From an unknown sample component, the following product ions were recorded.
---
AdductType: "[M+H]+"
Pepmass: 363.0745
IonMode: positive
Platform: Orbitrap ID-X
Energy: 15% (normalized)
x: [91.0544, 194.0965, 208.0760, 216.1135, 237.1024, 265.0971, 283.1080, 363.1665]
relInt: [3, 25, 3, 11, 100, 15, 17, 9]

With [M+H]+ as the ion type, we get M = 363.0745 - 1.0073 = 362.0672.
75 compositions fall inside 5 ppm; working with C16H15N2O6P (+1.2 ppm; RDBE 11).
Product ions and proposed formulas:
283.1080 C16H15N2O3+, loss of metaphosphoric acid (HO3P)
265.0971 C16H13N2O2+, loss of phosphoric acid (H3O4P)
237.1024 C15H13N2O+, loss of CH3O5P
194.0965 C14H12N+, loss of C2H4NO6P
Fragment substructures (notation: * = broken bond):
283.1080 *OCN1C(=O)NC(c2ccccc2)(c2ccccc2)C1=O
265.0971 *CN1C(=O)NC(c2ccccc2)(c2ccccc2)C1=O
Identified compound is Fosphenytoin; C16H15N2O6P; O=C1NC(c2ccccc2)(c2ccccc2)C(=O)N1COP(=O)(O)O
Which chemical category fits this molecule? Diphenylmethanes
